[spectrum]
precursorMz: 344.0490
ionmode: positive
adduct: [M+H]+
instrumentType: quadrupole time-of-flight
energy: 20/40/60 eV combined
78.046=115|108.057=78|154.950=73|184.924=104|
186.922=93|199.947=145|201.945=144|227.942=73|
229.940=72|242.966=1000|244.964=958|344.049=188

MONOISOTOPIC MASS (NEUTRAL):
343.0419
Note: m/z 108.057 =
C7H8O+
Precursor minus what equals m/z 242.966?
C5H11NO
Which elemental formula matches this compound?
C14H18BrNO4
Q: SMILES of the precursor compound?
c1(OC)cc(Br)c(OC)c(C(=O)NCC2CCCO2)c1
Best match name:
3-bromo-2,5-dimethoxy-N-[(oxolan-2-yl)methyl]benzamide
